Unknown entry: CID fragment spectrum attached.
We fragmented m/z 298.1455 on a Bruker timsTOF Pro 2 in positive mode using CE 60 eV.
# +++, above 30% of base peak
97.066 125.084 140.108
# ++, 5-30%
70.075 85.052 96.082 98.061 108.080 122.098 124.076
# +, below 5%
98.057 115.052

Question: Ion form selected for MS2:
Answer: [M+Na]+
Question: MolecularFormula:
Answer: C13H25NO3S
Question: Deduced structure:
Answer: CC1(C)CC1C(=O)N(CCS(C)(=O)=O)C(C)(C)C
